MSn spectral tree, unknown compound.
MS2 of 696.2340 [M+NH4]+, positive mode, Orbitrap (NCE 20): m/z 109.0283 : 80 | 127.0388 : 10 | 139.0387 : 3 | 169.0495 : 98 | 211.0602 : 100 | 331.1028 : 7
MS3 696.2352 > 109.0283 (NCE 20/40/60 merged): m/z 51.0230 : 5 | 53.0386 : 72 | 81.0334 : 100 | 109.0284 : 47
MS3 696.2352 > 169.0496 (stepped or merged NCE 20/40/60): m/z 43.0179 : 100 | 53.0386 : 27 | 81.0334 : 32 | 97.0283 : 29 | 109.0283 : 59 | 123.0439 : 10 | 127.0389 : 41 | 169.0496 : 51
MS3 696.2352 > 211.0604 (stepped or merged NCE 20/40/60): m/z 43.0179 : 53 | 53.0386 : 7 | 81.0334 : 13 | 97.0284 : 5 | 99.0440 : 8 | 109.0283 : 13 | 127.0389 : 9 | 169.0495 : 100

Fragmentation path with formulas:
C28H42NO19+ -(C22H37NO17)-> C6H5O2+
C28H42NO19+ -(C20H33NO15)-> C8H9O4+
C28H42NO19+ -(C18H31NO14)-> C10H11O5+
Give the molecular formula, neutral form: C28H38O19. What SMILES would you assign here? CC(=O)OCC1OC(OC2(COC(C)=O)OC(COC(C)=O)C(OC(C)=O)C2OC(C)=O)C(OC(C)=O)C(OC(C)=O)C1OC(C)=O. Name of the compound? Sucrose octaacetate.
